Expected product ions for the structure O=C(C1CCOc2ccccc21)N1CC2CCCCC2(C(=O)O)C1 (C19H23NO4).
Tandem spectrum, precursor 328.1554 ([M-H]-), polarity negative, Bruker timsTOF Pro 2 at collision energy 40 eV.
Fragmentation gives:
high (above 30% of base peak): 133.0652 [C9H9O-]; 168.1032 [C9H14NO2-]
mid (5-30%): 159.0447 [C10H7O2-]; 284.1661 [C18H22NO2-]
low (below 5%): 131.0499 [C9H7O-]
CCS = 183.8
